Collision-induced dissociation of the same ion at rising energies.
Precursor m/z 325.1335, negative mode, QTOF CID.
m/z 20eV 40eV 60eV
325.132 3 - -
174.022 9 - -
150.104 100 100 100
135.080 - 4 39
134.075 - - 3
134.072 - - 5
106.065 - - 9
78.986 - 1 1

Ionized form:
[M-H]-
Label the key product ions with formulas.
150.104 C8H12N3-
What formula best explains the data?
C14H22N4O3S
2D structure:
CC1(NC(=O)Nc2ccc(C(C)(C)C)nn2)CCS(=O)(=O)C1
